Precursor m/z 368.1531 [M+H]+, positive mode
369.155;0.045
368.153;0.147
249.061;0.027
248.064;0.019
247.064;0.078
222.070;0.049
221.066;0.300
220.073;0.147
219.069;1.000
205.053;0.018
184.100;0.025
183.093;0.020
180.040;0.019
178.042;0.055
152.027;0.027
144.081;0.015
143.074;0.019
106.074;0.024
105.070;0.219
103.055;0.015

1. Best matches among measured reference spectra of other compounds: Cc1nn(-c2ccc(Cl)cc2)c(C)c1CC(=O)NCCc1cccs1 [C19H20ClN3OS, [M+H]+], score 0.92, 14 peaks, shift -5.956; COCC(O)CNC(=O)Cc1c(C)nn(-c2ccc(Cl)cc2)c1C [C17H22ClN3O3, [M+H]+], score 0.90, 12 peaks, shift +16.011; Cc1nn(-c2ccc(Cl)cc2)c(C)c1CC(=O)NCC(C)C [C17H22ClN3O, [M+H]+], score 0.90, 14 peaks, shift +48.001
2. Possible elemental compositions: C21H22ClN3O (+1.9 ppm), C10H25Cl2F2N7O (-2.0 ppm), C13H26ClN5O3S (+3.6 ppm), C15H24ClF2N3O3 (-4.4 ppm), C11H17F4N9O (-9.2 ppm); 73 CHNOPSFCl formulas within 10 ppm
3. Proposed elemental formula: C21H22ClN3O
4. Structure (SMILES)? Cc1nn(-c2ccc(Cl)cc2)c(C)c1CC(=O)NCCc1ccccc1
5. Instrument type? Bruker timsTOF Pro 2
6. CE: 40 eV
7. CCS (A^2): 194.3
